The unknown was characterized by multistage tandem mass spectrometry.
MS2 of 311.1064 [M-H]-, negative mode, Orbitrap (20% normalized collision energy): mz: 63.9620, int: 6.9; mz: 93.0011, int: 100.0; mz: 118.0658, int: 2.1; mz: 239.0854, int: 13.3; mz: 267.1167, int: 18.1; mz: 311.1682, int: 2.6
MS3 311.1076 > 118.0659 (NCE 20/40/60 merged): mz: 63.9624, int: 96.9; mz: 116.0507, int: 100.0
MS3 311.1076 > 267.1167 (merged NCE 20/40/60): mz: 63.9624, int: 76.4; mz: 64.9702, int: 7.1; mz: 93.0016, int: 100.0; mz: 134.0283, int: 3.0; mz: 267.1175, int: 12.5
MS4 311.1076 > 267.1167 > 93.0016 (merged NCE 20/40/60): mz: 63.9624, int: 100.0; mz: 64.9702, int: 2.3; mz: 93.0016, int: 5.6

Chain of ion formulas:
C14H19N2O4S- -(C6H11NO4S)-> C8H8N-
C14H19N2O4S- -(CO2)-> C13H19N2O2S- -(C11H14N2)-> C2H5O2S-
Composition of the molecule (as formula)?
C14H20N2O4S
Inferred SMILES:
c1(C(C(=O)O)N2CCN(S(=O)(=O)CC)CC2)ccccc1
